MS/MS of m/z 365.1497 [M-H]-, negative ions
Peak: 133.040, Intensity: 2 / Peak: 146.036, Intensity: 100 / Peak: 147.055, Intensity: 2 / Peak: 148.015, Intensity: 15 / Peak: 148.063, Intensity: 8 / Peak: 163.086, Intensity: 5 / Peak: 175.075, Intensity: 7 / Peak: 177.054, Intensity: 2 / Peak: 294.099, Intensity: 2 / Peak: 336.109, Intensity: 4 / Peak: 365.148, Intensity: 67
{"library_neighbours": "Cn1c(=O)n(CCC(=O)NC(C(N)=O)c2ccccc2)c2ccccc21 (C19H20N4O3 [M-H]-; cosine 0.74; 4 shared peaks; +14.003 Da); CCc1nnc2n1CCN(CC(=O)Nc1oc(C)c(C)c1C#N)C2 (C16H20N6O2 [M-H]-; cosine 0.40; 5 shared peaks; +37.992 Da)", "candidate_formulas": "C16H31ClN2OS2 (+0.9 ppm), C21H22N2O4 (-2.7 ppm), C13H24ClFN6O3 (-3.5 ppm), C10H23F4N6O2P (+3.7 ppm); 38 CHNOPSFCl formulas within 5 ppm", "formula": "C21H22N2O4", "smiles": "CCOc1ccc2oc(C)c(C(=O)Nc3ccc(N(C)C(C)=O)cc3)c2c1", "name": "5-ETHOXY-2-METHYL-N-[4-(N-METHYLACETAMIDO)PHENYL]-1-BENZOFURAN-3-CARBOXAMIDE", "instrument": "Orbitrap ID-X", "collision_energy": "stepped or merged NCE 20/45/60"}
